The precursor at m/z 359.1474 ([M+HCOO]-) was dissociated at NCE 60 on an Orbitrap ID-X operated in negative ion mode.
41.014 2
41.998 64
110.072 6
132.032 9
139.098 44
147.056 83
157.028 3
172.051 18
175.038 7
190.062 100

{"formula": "C15H18N6O2", "precursor_ion": "C16H19N6O4-", "fragments": "190.062 C9H8N3O2-, 147.056 C8H7N2O-, 41.998 CNO-", "diagnostic_ions": "41.998 = cyanate", "smiles": "c1(=O)[nH]c2ccc(C(=O)NCc3nc(C(C)C)n[nH]3)cc2n1C"}
